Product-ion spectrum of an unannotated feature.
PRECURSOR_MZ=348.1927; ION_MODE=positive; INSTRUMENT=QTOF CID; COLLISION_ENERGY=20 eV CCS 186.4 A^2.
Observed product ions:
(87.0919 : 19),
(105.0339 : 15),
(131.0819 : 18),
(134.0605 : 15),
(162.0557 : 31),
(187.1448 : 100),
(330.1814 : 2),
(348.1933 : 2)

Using [M+H]+, the arithmetic 348.1927 - 1.0073 gives 347.1854 Da for M.
Q: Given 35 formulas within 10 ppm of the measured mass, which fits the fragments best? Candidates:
C11H25N9O2S +0.7 ppm, 84%
C9H27FN7O4P +2.3 ppm, 85%
C18H25N3O4 +2.6 ppm, 100%
C16H22FN7O -4.5 ppm, 100%
C14H27FN5O2P -9.3 ppm, 99%
Equal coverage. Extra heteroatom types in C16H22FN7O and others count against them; C18H25N3O4 stands (+2.6 ppm, RDBE 8).
Product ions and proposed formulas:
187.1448 C9H19N2O2+, loss of C9H7NO2
162.0557 C9H8NO2+, loss of C9H18N2O2
134.0605 C8H8NO+, loss of C10H18N2O3
131.0819 C5H11N2O2+, loss of C13H15NO2
105.0339 C7H5O+, loss of C11H21N3O3; benzoyl
87.0919 C4H11N2+, loss of C14H15NO4
Fragment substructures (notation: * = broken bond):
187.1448 *N1CCN(C(=O)OCC(C)C)CC1
162.0557 *C(=O)CNC(=O)c1ccccc1
134.0605 *CNC(=O)c1ccccc1
131.0819 *OC(=O)N1CCN(*)CC1
Record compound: 2-methylpropyl 4-[2-(phenylformamido)acetyl]piperazine-1-carboxylate [C18H25N3O4] CC(C)COC(=O)N1CCN(C(=O)CNC(=O)c2ccccc2)CC1
